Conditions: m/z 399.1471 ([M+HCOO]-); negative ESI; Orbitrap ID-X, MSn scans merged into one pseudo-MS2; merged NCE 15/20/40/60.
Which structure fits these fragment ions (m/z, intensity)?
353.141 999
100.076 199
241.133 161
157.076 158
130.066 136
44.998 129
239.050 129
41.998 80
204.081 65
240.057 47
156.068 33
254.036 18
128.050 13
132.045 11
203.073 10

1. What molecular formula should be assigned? C21H23ClN2O
2. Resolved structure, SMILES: CC(C)CC(=O)NCC(c1ccccc1Cl)c1c[nH]c2ccccc12
